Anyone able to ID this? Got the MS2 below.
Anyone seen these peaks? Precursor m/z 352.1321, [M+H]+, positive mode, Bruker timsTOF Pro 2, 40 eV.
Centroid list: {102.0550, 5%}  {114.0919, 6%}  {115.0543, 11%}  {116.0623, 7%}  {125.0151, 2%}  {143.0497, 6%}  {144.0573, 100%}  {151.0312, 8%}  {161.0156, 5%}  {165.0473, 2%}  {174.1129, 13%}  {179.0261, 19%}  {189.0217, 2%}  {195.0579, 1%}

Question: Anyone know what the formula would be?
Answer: C18H22ClNO4
Question: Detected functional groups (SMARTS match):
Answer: carboxylic acid; amide; benzene ring; aryl chloride
Question: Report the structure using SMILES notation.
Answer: O=C(O)CCN(C(=O)C1CC1c1cccc(Cl)c1)C1CCOCC1
